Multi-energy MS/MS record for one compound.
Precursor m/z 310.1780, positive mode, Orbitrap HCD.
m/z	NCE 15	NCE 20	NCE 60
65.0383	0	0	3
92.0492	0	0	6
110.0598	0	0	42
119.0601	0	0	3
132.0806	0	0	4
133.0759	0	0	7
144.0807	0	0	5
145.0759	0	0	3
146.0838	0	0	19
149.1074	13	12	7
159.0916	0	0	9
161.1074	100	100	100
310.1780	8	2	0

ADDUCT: [M+H]+
FRAGMENTS: 161.1074 C10H13N2+, 149.1074 C9H13N2+, 146.0838 C9H10N2+
FORMULA: C16H19N7
SMILES: Cn1cnc2c(NCc3cccnc3N3CCCC3)ncnc21
